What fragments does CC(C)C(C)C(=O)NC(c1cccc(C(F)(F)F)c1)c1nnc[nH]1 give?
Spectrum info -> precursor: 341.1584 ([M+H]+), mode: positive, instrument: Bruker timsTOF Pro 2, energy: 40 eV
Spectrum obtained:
HIGH (over 30%): 226.0591
MID (5 to 30%): 174.0531; 199.0488; 206.0534
Collision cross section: 180.4
